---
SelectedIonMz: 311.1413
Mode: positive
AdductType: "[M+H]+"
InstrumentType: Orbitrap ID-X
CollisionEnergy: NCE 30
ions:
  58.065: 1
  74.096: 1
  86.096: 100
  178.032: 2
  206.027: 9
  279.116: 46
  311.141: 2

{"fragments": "279.116 C14H19N2O2S+; 206.027 C10H8NO2S+; 86.096 C5H12N+", "formula": "C15H22N2O3S", "smiles": "CCN(CC)CC(=O)Nc1sc2c(c1C(=O)OC)CCC2"}
